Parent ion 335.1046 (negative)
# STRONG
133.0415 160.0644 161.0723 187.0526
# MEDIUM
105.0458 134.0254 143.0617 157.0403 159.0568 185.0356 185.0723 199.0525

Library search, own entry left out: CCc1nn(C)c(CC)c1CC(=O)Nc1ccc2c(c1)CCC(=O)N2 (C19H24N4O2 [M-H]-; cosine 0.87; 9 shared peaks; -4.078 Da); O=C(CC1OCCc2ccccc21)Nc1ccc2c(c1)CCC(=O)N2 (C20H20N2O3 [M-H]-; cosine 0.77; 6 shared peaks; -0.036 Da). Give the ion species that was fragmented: [M-H]-. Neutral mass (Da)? 336.1110. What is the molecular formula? C19H16N2O4. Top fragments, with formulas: 187.0526 C10H7N2O2-, 185.0356 C10H5N2O2-, 161.0723 C9H9N2O-, 160.0644 C9H8N2O-, 133.0415 C7H5N2O-. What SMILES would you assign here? C1Cc2cc(NC(=O)C3Cc4ccccc4C(=O)O3)ccc2NC1=O. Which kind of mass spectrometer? Bruker timsTOF Pro 2. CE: 60 eV. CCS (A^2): 183.0.
